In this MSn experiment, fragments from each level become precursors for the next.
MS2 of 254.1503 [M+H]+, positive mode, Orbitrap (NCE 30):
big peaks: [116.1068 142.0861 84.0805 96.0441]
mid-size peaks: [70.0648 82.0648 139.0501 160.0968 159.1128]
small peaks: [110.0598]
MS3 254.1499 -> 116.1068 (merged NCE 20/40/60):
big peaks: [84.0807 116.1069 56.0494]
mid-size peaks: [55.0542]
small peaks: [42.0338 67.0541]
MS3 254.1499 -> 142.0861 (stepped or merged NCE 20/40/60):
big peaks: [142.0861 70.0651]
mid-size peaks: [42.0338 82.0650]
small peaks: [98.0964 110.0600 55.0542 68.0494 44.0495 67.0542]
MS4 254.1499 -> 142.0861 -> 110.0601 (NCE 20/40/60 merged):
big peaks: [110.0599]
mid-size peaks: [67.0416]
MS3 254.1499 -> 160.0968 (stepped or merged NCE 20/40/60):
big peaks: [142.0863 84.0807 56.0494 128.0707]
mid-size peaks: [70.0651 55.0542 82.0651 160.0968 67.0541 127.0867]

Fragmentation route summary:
C12H20N3O3+ -(C6H6N2O2)-> C6H14NO+
C12H20N3O3+ -(C5H8N2O)-> C7H12NO2+ -(CH4O)-> C6H8NO+
1. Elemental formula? C12H19N3O3
2. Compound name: 3-methoxy-N-[(5-methyl-1,3-oxazol-4-yl)methyl]piperidine-1-carboxamide
3. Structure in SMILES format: COC1CCCN(C(=O)NCc2ncoc2C)C1
